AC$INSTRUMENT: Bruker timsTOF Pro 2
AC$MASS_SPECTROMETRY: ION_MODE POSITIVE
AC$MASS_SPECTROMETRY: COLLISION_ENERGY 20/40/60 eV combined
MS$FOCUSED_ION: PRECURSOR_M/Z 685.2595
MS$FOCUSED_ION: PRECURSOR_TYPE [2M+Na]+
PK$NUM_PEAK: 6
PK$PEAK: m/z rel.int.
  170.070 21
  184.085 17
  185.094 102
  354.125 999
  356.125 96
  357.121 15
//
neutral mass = 331.1354
formula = C17H21N3O2S
fragments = 354.125 C17H21N3NaO2S+
groups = sulfone; benzene ring
smiles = O=S(=O)(Cc1nnc(C2CC2)n1C1CC1)c1ccc(C)cc1C
